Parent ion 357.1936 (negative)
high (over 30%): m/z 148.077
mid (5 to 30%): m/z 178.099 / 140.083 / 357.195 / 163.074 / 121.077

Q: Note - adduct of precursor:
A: [M-H]-
Q: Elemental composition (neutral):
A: C19H26N4O3
Q: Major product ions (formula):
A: 178.099 C9H12N3O-; 148.077 C9H10NO-; 140.083 C6H10N3O-
Q: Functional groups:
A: amide, alcohol, benzene ring
Q: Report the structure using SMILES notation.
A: Cc1cc(C)cc(C(=O)NCC2CC(c3nn(C)c(=O)n3C)CC2O)c1
Q: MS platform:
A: Bruker timsTOF Pro 2
Q: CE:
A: 40 eV
Q: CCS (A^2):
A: 194.0
